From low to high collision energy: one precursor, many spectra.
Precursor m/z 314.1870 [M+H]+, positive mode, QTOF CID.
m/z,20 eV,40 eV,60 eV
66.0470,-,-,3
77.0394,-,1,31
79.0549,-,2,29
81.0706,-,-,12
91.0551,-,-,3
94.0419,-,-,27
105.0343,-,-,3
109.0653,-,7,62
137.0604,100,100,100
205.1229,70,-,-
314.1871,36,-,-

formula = C18H23N3O2
smiles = COc1ccc(CNc2ccnc(C)n2)c(OC2CCCC2)c1
name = N-{[2-(cyclopentyloxy)-4-methoxyphenyl]methyl}-2-methylpyrimidin-4-amine
